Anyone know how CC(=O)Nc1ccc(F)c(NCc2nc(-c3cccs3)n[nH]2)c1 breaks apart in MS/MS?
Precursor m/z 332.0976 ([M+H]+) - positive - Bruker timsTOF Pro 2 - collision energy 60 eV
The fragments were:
m/z (Th) | Abund | annotation
:-: | :-: | :-:
164.0284 | 7 | 
152.0282 | 25 | C6H6N3S+
139.0671 | 13 | C7H8FN2+
127.0667 | 25 | C6H8FN2+
126.0592 | 16 | C6H7FN2+
125.0170 | 11 | 
112.0557 | 4 | C6H7FN+
111.0480 | 14 | C6H6FN+
110.0405 | 7 | C6H5FN+
110.0064 | 100 | 
109.0110 | 41 | 
107.0608 | 29 | C6H7N2+
Ion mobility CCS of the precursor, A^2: 170.9
